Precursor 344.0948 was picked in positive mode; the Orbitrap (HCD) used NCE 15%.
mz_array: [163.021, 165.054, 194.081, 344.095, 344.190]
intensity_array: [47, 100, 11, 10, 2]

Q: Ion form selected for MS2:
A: [M+H]+
Q: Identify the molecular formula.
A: C18H17NO4S
Q: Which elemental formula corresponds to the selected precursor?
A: C18H18NO4S+
Q: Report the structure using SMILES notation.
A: c1(CNC(=O)c2cccc(OC)c2OC)cc(-c2ccoc2)cs1
